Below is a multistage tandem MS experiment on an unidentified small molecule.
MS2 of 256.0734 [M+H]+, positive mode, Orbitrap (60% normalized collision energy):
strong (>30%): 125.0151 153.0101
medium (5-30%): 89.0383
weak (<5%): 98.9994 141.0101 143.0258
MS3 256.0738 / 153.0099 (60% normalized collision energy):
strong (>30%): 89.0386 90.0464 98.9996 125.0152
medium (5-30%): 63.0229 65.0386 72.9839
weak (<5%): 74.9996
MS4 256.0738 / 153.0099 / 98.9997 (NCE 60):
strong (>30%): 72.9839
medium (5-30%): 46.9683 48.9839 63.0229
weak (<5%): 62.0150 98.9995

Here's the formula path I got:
C12H15ClNO3+, minus C4H9NO2 gives C8H6ClO+, minus C3H2O gives C5H4Cl+
Formula	C12H14ClNO3
Smiles	Cc1cc(Cl)ccc1C(=O)NC(C)CC(=O)O
